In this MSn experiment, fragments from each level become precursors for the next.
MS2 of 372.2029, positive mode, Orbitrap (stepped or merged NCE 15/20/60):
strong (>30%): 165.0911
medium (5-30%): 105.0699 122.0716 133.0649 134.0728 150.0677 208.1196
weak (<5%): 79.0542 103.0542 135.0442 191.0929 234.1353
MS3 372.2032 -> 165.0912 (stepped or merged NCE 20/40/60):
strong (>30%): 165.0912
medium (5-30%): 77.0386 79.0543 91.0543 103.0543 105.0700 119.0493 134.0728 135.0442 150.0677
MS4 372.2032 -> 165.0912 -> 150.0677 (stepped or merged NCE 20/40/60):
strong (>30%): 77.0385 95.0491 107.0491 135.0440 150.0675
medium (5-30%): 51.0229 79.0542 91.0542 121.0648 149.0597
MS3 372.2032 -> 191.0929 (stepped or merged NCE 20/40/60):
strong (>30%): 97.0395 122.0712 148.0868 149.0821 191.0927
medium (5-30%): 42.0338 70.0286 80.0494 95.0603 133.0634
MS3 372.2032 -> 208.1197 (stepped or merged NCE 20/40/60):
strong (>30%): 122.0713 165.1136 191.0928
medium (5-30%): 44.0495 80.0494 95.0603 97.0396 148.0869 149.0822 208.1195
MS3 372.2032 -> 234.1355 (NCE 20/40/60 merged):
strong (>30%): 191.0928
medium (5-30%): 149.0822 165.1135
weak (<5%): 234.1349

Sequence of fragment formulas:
C19H26N5O3+ -(C9H13N5O)-> C10H13O2+ -(CH3)-> C9H10O2+
C19H26N5O3+ -(C10H15NO2)-> C9H11N4O+
C19H26N5O3+ -(C10H12O2)-> C9H14N5O+
C19H26N5O3+ -(C8H10O2)-> C11H16N5O+
PRECURSOR_TYPE:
[M+H]+
What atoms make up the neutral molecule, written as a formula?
C19H25N5O3
Which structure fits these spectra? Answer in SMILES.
C1CN(C(=O)NC(C)c2ccc(OC)c(OC)c2)CCN1c1ncccn1
